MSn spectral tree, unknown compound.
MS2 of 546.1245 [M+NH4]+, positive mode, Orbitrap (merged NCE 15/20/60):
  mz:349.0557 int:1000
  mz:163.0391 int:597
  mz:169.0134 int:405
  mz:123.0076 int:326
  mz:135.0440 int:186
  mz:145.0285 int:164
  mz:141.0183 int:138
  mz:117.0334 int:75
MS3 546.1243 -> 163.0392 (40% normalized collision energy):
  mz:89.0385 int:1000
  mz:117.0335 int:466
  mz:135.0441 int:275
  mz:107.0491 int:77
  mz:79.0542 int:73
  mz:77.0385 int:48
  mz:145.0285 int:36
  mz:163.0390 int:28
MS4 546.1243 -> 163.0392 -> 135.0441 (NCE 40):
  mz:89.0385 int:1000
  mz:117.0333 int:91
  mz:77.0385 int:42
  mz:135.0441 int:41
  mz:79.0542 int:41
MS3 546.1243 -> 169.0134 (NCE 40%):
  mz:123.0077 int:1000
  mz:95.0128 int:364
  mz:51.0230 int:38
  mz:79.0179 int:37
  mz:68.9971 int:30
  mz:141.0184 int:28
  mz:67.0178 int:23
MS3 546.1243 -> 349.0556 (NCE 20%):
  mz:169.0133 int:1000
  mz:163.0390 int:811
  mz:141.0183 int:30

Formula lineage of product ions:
C25H24NO13+ -(C16H17NO10)-> C9H7O3+ -(CO)-> C8H7O2+
C25H24NO13+ -(C18H19NO8)-> C7H5O5+
C25H24NO13+ -(C9H11NO4)-> C16H13O9+
{"formula": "C25H20O13", "class": "Carboxylic acids and derivatives / Tetracarboxylic acids and derivatives", "smiles": "O=C(C=Cc1ccc(O)c(O)c1)OC1C=C(C(=O)O)OC(C(=O)O)C1OC(=O)C=Cc1ccc(O)c(O)c1", "name": "(2S,3R,4R)-3,4-bis[[(E)-3-(3,4-dihydroxyphenyl)prop-2-enoyl]oxy]-3,4-dihydro-2H-pyran-2,6-dicarboxylic acid", "reported_from": "Ipomoea batatas"}
